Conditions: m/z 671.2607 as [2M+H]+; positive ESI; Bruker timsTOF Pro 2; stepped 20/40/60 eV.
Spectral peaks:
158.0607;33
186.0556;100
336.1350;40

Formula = C19H17N3O3
Groups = amide, benzene ring, pyridine
Smiles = CNC(=O)c1cccc(NC(=O)Cn2ccc3ccccc3c2=O)c1
Name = N-methyl-3-[2-(1-oxo-1,2-dihydroisoquinolin-2-yl)acetamido]benzamide
